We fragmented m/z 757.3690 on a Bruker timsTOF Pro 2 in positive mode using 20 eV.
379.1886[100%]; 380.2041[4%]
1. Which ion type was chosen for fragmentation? [2M+H]+
2. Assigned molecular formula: C20H22N6O2
3. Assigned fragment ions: 379.1886 C20H23N6O2+
